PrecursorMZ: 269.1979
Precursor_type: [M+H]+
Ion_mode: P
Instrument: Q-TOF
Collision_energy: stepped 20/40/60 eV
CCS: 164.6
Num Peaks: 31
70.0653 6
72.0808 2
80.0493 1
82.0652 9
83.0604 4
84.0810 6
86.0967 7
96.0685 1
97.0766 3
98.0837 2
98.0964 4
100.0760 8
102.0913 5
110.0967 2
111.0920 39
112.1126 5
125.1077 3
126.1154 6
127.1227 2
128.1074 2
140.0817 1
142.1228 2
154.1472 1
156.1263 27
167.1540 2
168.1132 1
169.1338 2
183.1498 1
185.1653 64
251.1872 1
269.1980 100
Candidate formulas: C10H25FN4O3 (-1.7 ppm), C13H24N4O2 (+2.6 ppm), C8H25ClN8 (+5.8 ppm)
Formula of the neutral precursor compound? C13H24N4O2
SMILES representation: CCC1CN(Cc2noc(C)n2)CCN1CC(C)O
